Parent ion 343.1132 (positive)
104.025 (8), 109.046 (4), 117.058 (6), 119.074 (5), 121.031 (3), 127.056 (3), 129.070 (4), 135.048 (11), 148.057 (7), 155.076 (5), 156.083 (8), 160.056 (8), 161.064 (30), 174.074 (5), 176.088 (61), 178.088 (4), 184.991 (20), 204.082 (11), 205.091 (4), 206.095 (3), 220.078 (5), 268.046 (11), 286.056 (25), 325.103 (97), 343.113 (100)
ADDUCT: [M+H]+
NEUTRAL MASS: 342.1050
FORMULA: C15H19FN2O4S
PRECURSOR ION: C15H20FN2O4S+
FRAGMENTS: 325.103 C15H18FN2O3S+, 268.046 C12H11FNO3S+, 204.082 C12H11FNO+, 176.088 C11H11FN+, 156.083 C8H14NS+
SMILES: CN(CCO)S(=O)(=O)c1ccc(C(=O)N2CCC=C(F)C2)cc1
INSTRUMENT: Bruker timsTOF Pro 2
COLLISION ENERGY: 20/40/60 eV combined
CCS: 181.5
